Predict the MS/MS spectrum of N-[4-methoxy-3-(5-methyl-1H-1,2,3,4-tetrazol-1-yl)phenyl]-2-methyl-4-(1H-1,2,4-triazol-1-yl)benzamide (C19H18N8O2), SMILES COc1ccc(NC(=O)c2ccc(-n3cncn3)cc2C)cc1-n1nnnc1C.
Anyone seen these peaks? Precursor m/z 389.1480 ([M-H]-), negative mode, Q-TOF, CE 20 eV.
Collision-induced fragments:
# high (> 30 %)
389.1472 [C19H17N8O2-] / 346.1176
# mid (5–30 %)
374.1241 [C18H14N8O2-] / 320.1143 [C17H14N5O2-] / 160.0516 [C8H6N3O-] / 361.1404
# low (≤ 5 %)
303.1114 / 292.1201 [C16H14N5O-]
Collision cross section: 202.3
